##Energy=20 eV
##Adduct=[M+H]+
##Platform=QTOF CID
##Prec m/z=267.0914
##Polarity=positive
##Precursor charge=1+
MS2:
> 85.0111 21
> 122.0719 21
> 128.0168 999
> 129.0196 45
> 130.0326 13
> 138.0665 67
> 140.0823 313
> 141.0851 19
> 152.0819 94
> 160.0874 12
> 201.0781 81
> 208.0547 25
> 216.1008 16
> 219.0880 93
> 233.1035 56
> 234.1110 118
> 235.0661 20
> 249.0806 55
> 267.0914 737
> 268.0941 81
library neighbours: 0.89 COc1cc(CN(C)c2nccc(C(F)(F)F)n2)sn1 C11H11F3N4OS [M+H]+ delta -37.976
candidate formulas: C11H14N4O2S (+1.4 ppm), C10H16ClF5 (-7.3 ppm), C12H15N2O3P (+7.9 ppm), C18H15Cl (-7.9 ppm), C13H12F2N2O2 (-9.6 ppm); 24 CHNOPSFCl formulas within 10 ppm
formula: C11H14N4O2S
fragments: 249.0806 C11H13N4OS+; 152.0819 C7H10N3O+; 140.0823 C6H10N3O+; 138.0665 C6H8N3O+; 128.0168 C5H6NOS+
neutral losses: H2O (water) to 249.0806
rdbe: 7
smiles: O(C)c1cc(CN(C)c2nccc(CO)n2)sn1
